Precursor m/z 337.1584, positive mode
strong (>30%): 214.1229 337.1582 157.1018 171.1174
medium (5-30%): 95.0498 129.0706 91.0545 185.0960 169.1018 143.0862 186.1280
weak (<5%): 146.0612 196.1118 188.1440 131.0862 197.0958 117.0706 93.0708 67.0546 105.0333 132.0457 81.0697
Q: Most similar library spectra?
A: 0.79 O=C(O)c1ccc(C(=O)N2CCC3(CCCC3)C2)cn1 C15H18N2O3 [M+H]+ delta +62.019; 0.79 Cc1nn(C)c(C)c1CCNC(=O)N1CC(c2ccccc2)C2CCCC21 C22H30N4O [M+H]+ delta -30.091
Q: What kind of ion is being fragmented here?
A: [M+H]+
Q: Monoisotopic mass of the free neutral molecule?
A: 336.1508
Q: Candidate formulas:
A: C11H23F3N2O6 (+0.9 ppm), C17H24N2O3S (+1.1 ppm), C15H26FO5P (+2.8 ppm), C14H22F6O2 (-3.8 ppm), C13H24N2O8 (-6.4 ppm); 49 CHNOPSFCl formulas within 10 ppm
Q: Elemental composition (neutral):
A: C17H24N2O3S
Q: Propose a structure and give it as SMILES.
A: CS(=O)(=O)CCNC(=O)N1CC(c2ccccc2)C2(CCC2)C1
Q: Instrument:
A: Bruker timsTOF Pro 2
Q: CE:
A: 20 eV
Q: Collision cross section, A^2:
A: 180.6
